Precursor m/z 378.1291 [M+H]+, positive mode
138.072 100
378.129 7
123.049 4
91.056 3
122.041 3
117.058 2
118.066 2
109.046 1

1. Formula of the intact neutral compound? C18H20FN3O3S
2. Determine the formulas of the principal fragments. 138.072 C8H9FN+; 122.041 C7H5FN+
3. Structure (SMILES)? CC1Cc2cc(S(N)(=O)=O)ccc2N1C(=O)CN(C)c1ccccc1F
4. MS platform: Bruker timsTOF Pro 2
5. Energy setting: stepped 20/40/60 eV
6. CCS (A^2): 195.4
